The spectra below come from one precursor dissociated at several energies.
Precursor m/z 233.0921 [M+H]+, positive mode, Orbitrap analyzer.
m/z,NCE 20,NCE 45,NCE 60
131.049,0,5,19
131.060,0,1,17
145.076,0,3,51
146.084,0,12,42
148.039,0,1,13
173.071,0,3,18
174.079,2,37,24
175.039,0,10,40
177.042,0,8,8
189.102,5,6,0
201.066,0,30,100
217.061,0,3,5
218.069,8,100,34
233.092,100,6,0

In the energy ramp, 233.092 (C12H13N2O3+) starts as the base peak and 201.066 (C11H9N2O2+) ends as it.
What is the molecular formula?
C12H12N2O3
Molecular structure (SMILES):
COc1ccc(C(=O)O)cc1-c1ccn(C)n1
